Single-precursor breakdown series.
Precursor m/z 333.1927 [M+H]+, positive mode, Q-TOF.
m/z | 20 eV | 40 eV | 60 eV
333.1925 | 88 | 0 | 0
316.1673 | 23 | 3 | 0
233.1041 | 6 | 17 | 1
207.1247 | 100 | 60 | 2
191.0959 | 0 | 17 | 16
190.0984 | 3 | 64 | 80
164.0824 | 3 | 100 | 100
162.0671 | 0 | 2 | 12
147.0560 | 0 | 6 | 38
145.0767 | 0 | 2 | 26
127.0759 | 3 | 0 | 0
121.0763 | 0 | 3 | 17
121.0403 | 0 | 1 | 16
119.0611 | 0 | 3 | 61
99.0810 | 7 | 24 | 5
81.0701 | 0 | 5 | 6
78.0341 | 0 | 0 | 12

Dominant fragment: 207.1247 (C10H15N4O+) at low energy, 164.0824 (C8H10N3O+) at high energy.
Fragments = 316.1673 C17H22N3O3+; 233.1041 C11H13N4O2+; 207.1247 C10H15N4O+; 190.0984 C10H12N3O+; 164.0824 C8H10N3O+; 162.0671 C8H8N3O+; 147.0560 C8H7N2O+; 145.0767 C9H9N2+
Formula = C17H24N4O3
Smiles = CC1OCCCC1C(=O)N1CCN(c2ccc(C(N)=O)cn2)CC1
Name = 6-[4-(2-methyloxane-3-carbonyl)piperazin-1-yl]pyridine-3-carboxamide
